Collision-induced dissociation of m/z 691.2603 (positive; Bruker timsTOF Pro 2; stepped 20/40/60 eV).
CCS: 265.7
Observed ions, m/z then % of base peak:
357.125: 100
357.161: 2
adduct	[2M+Na]+
neutral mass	334.1351
formula	C17H22N2O3S
precursor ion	C34H44N4NaO6S2+
